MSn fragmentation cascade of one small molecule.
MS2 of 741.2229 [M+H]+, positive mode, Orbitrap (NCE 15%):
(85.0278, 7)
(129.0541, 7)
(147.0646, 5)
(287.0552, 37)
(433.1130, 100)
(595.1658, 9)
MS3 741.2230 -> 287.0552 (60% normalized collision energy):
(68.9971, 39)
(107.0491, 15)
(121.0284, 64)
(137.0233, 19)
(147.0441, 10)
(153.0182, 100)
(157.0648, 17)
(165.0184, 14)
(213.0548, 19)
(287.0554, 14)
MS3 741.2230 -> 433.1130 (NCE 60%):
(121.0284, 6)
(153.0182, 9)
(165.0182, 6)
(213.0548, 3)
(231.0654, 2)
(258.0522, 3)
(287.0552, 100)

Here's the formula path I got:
C33H41O19+ -(C18H30O13)-> C15H11O6+
C33H41O19+ -(C12H20O9)-> C21H21O10+
Neutral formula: C33H40O19. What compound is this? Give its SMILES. CC1OC(OCC2OC(Oc3c(-c4ccc(O)cc4)oc4cc(OC5OC(C)C(O)C(O)C5O)cc(O)c4c3=O)C(O)C(O)C2O)C(O)C(O)C1O. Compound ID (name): Robinin.
